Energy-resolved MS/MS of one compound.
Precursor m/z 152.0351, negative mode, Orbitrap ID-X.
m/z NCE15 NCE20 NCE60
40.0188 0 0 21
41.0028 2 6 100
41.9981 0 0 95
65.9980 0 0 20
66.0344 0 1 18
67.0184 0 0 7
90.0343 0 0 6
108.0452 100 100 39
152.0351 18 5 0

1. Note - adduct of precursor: [M-H]-
2. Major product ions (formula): 108.0452 C6H6NO-; 66.0344 C4H4N-; 41.9981 CNO-
3. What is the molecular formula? C7H7NO3
4. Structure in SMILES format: Cc1cc(=O)[nH]cc1C(=O)O
